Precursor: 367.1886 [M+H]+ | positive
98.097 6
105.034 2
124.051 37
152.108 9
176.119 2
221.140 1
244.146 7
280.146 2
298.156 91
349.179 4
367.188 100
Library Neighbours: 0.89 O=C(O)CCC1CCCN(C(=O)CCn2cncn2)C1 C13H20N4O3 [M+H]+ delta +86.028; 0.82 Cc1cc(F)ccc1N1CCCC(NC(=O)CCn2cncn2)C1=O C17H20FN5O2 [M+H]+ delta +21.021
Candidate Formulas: C12H27F4N4O2P (+1.5 ppm), C19H22N6O2 (+2.5 ppm), C14H22F4N6O (+6.0 ppm); 60 CHNOPSFCl formulas within 10 ppm
Formula: C19H22N6O2
Smiles: O=C(CCn1cncn1)N1CCCCCC1c1noc(-c2ccccc2)n1
Instrument: Bruker timsTOF Pro 2
Collision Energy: 20 eV
Ccs: 189.3
